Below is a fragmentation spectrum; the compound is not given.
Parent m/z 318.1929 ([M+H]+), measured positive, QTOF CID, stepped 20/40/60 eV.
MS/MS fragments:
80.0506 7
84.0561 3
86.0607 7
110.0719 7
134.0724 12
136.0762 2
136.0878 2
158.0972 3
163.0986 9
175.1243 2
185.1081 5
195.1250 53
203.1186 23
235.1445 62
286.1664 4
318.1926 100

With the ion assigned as [M+H]+, the free molecule has mass 318.1929 - 1.0073 = 317.1856.
15 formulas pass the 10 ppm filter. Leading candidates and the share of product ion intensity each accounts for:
C16H23N5O2 +1.4 ppm, 100%
C11H24ClN9 +4.1 ppm, 82%
C15H27NO6 +5.6 ppm, 76%
C14H22F3N5 +9.1 ppm, 80%
The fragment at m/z 286.1664 argues against C11H24ClN9, since only C16H23N5O2 gives a fit, namely C15H20N5O+.
Fragment-based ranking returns C16H23N5O2; error = +1.4 ppm, RDBE = 8.
So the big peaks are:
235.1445 C13H19N2O2+, loss of C3H5N3
203.1186 C12H15N2O+, loss of C4H9N3O
195.1250 C9H15N4O+, loss of C7H9NO
163.0986 C8H11N4+, loss of C8H13NO2
134.0724 C7H8N3+, loss of C9H16N2O2
Candidate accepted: COC1CC(c2nc(C)n[nH]2)N(Cc2noc3c2CCCC3)C1, C16H23N5O2.
Similar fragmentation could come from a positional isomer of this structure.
